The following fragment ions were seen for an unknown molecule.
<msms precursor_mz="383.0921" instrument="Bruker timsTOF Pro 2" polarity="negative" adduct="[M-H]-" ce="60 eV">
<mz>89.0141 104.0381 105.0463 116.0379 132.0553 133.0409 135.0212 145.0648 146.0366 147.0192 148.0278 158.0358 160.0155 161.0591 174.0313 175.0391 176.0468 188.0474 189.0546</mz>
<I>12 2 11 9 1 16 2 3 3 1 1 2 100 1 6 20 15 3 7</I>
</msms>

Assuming [M-H]-, subtracting the adduct gives 383.0921 + 1.0073 = 384.0994 Da for the neutral.
Formula: C19H17ClN4O3, +1.2 ppm, RDBE 13 (one of 175 candidates at 10 ppm).
Identify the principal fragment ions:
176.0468 C8H6N3O2-, loss of C11H10ClNO
174.0313 C8H4N3O2-, loss of C11H12ClNO
160.0155 C7H2N3O2-, loss of C12H14ClNO
Here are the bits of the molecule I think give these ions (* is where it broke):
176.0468 *c1cc(C)c2c(=O)[nH]c(O)nc2n1
174.0313 *c1cc(C)c2c(=O)[nH]c(O)nc2n1
160.0155 *c1cc(*)c2c(=O)[nH]c(O)nc2n1
Output: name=N-{[1-(3-chlorophenyl)cyclopropyl]methyl}-2-hydroxy-5-methyl-4-oxo-3H,4H-pyrido[2,3-d]pyrimidine-7-carboxamide; formula=C19H17ClN4O3; smiles=Cc1cc(C(=O)NCC2(c3cccc(Cl)c3)CC2)nc2nc(O)[nH]c(=O)c12
